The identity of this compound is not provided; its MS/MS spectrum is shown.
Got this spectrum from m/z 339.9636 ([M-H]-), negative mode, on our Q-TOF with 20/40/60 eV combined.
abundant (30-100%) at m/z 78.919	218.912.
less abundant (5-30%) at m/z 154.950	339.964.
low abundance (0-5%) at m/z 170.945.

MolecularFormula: C13H12BrNO3S. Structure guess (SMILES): Cc1ccc(O)c(NS(=O)(=O)c2ccc(Br)cc2)c1.
